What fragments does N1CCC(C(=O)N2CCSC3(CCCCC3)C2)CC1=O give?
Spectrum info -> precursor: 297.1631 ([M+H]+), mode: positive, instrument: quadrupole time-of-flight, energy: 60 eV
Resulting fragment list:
| mz | rel_int |
| ---: | ---: |
| 67.0543 | 63 |
| 70.0655 | 22 |
| 77.0382 | 23 |
| 78.0458 | 11 |
| 80.0495 | 36 |
| 91.0545 | 64 |
| 93.0706 | 33 |
| 95.0857 | 100 |
| 98.0602 | 88 |
| 121.0646 | 17 |
| 125.0702 | 10 |
| 126.0558 | 40 |
Ion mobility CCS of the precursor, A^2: 173.9
